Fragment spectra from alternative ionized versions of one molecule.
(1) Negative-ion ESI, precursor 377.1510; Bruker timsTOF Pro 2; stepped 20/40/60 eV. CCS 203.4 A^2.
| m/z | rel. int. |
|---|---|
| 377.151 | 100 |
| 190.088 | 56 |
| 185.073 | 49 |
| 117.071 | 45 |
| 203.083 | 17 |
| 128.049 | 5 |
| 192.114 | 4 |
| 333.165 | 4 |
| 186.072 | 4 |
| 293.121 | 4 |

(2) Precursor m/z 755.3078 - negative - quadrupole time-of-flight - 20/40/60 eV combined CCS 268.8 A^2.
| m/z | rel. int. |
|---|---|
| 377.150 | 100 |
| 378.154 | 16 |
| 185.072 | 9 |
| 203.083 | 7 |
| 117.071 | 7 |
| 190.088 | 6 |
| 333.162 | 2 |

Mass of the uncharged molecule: 378.1583 from 377.1510 as [M-H]-; 378.1575 from 755.3078 as [2M-H]-.
FORMULA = C22H22N2O4
FRAGMENTS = from the [2M-H]- precursor, 377.150 C22H21N2O4-, 203.083 C11H11N2O2-, 190.088 C11H12NO2-, 185.072 C11H9N2O-, 117.071 C9H9-
SMILES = O=C(O)C1CN(C(=O)CN2C(=O)CCc3ccccc32)CC1c1ccccc1
NAME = rac-(3R,4R)-1-[2-(2-oxo-1,2,3,4-tetrahydroquinolin-1-yl)acetyl]-4-phenylpyrrolidine-3-carboxylic acid
